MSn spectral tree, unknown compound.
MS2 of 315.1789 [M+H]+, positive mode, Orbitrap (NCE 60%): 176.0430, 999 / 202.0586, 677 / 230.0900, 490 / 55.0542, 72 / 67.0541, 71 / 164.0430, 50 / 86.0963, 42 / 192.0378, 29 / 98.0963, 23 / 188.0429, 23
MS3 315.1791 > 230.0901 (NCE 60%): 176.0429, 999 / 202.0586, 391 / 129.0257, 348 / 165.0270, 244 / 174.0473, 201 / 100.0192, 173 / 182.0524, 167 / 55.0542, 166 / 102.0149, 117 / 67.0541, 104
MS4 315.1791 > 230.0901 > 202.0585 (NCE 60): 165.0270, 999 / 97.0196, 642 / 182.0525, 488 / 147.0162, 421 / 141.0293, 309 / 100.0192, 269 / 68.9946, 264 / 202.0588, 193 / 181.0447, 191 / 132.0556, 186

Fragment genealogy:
C15H22F3N4+ -(C5H11N)-> C10H11F3N3+ -(C2H4)-> C8H7F3N3+
Proposed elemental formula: C15H21F3N4
Canonical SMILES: FC(F)(F)c1ccnc(N2CCC(N3CCCCC3)CC2)n1
